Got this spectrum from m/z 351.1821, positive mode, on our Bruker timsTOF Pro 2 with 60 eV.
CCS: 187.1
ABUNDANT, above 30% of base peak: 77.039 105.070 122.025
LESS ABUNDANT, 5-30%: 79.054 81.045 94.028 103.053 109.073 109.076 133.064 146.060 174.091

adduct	[M+H]+
candidate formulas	C20H22N4O2 (+1.6 ppm), C10H23FN10OS (-3.7 ppm), C12H26F4N4OS (-4.3 ppm), C14H24F2N4O4 (-5.0 ppm), C17H26N4O2S (-8.1 ppm); 48 CHNOPSFCl formulas within 10 ppm
formula	C20H22N4O2
fragments	122.025 C6H4NO2+; 109.076 C6H9N2+; 105.070 C8H9+; 103.053 C8H7+; 94.028 C5H4NO+; 81.045 C4H5N2+; 79.054 C6H7+; 77.039 C6H5+
rdbe	12
name	6-(1-phenylethoxy)-N-[3-(1H-pyrazol-1-yl)propyl]pyridine-3-carboxamide
smiles	CC(Oc1ccc(C(=O)NCCCn2cccn2)cn1)c1ccccc1
